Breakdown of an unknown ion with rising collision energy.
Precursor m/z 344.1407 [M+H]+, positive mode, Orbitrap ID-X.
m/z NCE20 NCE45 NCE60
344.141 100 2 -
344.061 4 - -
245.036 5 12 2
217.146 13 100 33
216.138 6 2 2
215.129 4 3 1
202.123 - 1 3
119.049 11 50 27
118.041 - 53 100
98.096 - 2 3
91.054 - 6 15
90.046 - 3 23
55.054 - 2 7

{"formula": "C20H22ClNO2", "smiles": "O(Cc1cccc(C(=O)N2CCCCC2C)c1)c1ccccc1Cl"}
